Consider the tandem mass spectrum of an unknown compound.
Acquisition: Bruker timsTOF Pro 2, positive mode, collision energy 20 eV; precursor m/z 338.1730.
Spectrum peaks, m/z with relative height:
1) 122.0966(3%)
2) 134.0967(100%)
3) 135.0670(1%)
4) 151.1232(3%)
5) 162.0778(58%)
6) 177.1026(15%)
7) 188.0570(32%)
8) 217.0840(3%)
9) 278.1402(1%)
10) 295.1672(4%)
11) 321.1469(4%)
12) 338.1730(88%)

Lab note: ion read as [M+H]+, so M = 338.1730 - 1.0073 = 337.1657 Da.
With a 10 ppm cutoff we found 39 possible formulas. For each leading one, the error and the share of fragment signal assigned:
C14H20FN7O2 -1.6 ppm, 98%
C17H19N7O +1.8 ppm, 100%
C15H24N5O2P -3.1 ppm, 94%
C14H23N7OS -8.2 ppm, 96%
Candidate C17H19N7O preferred (+1.8 ppm, RDBE 12); candidates such as C14H20FN7O2 achieve the same coverage only with more heteroatom kinds.
Main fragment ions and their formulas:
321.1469 C17H17N6O+, loss of ammonia (H3N)
217.0840 C9H9N6O+, loss of C8H11N
188.0570 C8H6N5O+, loss of C9H14N2
177.1026 C10H13N2O+, loss of C7H7N5
162.0778 C7H8N5+, loss of C10H12N2O
134.0967 C9H12N+, loss of C8H8N6O
Portions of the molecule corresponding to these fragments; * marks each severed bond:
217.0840 *CNC(=O)Nc1cnn(-c2ncccn2)c1
188.0570 *C(=O)Nc1cnn(-c2ncccn2)c1
177.1026 *C(=O)NCc1cccc(N(C)C)c1
162.0778 *Nc1cnn(-c2ncccn2)c1
Identified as 1-{[3-(dimethylamino)phenyl]methyl}-3-[1-(pyrimidin-2-yl)-1H-pyrazol-4-yl]urea (C17H19N7O); SMILES: CN(C)c1cccc(CNC(=O)Nc2cnn(-c3ncccn3)c2)c1
